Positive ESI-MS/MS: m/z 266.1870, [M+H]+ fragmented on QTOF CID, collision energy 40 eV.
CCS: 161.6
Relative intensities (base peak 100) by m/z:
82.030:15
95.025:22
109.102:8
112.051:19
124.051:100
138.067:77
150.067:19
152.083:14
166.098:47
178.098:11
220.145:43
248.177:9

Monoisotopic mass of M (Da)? 265.1790
Composition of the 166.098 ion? C8H12N3O+
From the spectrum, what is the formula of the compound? C14H23N3O2
Key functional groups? alcohol; aniline nitrogen; pyrimidine
Resolved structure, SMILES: CCOc1ccnc(N2CCC(O)CC(C)(C)C2)n1
